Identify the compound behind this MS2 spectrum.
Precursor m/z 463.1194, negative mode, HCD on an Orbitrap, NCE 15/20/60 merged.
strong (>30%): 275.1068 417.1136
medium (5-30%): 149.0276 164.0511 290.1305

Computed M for [M+HCOO]-: 463.1194 - 44.9982 = 418.1212
A 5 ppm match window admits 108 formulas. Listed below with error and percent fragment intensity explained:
C21H18N6O2S 0.0 ppm, 100%
C15H17F3N6O5 -0.1 ppm, 100%
C23H21F3O2S -0.6 ppm, 100%
C20H20ClFN4O3 +1.0 ppm, 100%
C21H15F5N4 -1.2 ppm, 100%
Fragment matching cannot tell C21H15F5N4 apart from C20H20ClFN4O3; the correct formula is C20H20ClFN4O3 (+1.0 ppm, RDBE 12).
Explained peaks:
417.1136 C20H19ClFN4O3-, loss of formic acid from the adduct (CH2O2)
290.1305 C15H17FN3O2-, loss of C6H4ClNO3
Compound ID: N-[1-(4-chloro-1H-pyrrole-2-carbonyl)piperidin-4-yl]-7-fluoro-4-methoxy-1H-indole-2-carboxamide; molecular formula C20H20ClFN4O3; SMILES c1cc(OC)c2cc(C(=O)NC3CCN(C(=O)c4cc(Cl)c[nH]4)CC3)[nH]c2c1F
